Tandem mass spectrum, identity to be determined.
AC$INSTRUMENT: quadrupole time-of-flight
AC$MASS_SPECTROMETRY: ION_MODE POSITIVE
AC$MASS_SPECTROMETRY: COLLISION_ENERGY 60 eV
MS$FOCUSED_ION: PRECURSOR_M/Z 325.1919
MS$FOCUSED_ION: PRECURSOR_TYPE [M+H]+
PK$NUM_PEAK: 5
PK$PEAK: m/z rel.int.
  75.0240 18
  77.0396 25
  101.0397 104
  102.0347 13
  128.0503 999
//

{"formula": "C20H24N2O2", "rdbe": "10", "smiles": "O=C(c1nccc2ccccc12)N1CCC(C2CCOCC2)CC1"}
